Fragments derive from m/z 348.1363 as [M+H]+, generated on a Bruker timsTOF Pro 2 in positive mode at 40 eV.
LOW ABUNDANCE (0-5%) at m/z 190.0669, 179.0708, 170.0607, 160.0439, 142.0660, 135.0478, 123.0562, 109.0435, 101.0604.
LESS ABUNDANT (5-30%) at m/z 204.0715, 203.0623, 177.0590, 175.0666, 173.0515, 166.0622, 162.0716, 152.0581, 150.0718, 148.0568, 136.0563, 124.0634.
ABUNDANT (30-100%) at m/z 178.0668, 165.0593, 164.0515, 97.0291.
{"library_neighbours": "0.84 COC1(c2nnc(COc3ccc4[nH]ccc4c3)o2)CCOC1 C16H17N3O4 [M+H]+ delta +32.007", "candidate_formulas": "C15H23FNO5P (-2.2 ppm), C17H18FN3O4 (+2.6 ppm), C12H24F2NO6P (-5.5 ppm); 74 CHNOPSFCl formulas within 10 ppm", "formula": "C17H18FN3O4", "smiles": "COC1(c2nnc(COc3ccc4[nH]c(C)cc4c3F)o2)CCOC1"}
